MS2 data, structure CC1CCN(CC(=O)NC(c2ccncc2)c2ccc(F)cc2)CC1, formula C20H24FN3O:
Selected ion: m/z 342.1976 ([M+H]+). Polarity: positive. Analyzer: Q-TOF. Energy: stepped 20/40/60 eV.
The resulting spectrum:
m/z 70.066, h 4, id C4H8N+; m/z 112.113, h 71, id C7H14N+; m/z 133.045, h 4; m/z 158.053, h 2; m/z 159.061, h 12; m/z 166.066, h 5, id C9H9FNO+; m/z 184.057, h 2, id C12H7FN+; m/z 185.064, h 73, id C12H8FN+; m/z 186.072, h 100, id C12H9FN+; m/z 200.085, h 3; m/z 243.093, h 6, id C14H12FN2O+; m/z 342.198, h 88, id C20H25FN3O+
